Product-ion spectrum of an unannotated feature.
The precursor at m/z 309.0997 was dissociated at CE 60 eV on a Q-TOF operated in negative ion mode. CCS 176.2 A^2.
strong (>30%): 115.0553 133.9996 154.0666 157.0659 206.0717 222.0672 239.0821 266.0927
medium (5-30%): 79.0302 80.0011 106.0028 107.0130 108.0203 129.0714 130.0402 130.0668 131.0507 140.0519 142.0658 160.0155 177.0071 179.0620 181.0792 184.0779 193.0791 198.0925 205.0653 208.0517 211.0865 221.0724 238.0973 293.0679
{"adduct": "[M-H]-", "neutral_mass": "310.1066", "formula": "C16H14N4O3", "rdbe": "12", "smiles": "Cn1c(=O)[nH]c(=O)c2nc(C=Cc3ccccc3C)c(O)nc21"}
